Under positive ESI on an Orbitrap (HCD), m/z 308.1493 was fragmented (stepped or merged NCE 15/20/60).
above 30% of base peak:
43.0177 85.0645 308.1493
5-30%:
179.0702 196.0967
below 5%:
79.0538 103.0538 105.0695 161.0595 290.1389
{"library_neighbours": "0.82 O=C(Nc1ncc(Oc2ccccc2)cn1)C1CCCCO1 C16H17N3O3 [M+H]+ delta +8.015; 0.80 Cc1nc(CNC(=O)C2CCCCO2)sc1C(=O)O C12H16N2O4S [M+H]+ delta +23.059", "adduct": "[M+H]+", "formula": "C16H21NO5", "fragments": "196.0967 C10H14NO3+; 85.0645 C5H9O+; 43.0177 C2H3O+", "smiles": "O=C(O)c1ccc(CCNC(=O)C2(C)CCCO2)c(OC)c1", "name": "3-methoxy-4-{2-[(2-methyloxolan-2-yl)formamido]ethyl}benzoic acid"}
